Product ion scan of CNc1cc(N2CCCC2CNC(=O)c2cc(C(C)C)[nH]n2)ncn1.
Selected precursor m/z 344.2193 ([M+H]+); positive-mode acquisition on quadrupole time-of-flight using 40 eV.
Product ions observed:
| m/e | abundance | ion |
| --- | --- | --- |
| 137.0713 | 16 | C7H9N2O+ |
| 137.0826 | 38 | C6H9N4+ |
| 138.0815 | 4 |  |
| 163.0983 | 9 | C8H11N4+ |
| 191.1297 | 100 | C10H15N4+ |
| 208.1559 | 6 | C10H18N5+ |
| 344.2195 | 8 | C17H26N7O+ |
Ion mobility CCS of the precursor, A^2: 189.8
